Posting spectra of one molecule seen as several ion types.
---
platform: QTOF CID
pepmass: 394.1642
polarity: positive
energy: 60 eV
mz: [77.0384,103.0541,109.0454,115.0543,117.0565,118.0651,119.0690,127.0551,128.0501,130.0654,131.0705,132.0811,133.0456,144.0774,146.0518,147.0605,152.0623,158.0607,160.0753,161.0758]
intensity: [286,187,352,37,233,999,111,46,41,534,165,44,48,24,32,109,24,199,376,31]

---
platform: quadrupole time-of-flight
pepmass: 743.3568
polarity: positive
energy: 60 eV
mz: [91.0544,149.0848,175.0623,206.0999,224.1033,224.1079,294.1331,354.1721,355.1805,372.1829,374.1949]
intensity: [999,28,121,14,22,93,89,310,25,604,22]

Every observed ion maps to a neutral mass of 371.1750 from 394.1642 as [M+Na]+; 371.1748 from 743.3568 as [2M+H]+.
{"formula": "C22H21N5O", "fragments": "from the [2M+H]+ precursor, 372.1829 C22H22N5O+; 354.1721 C22H20N5+; 224.1079 C15H14NO+; 175.0623 C8H7N4O+; 91.0544 C7H7+", "smiles": "Cc1cccc(N(Cc2ccccc2)C(=O)c2nc3nc(C)cc(C)n3n2)c1"}
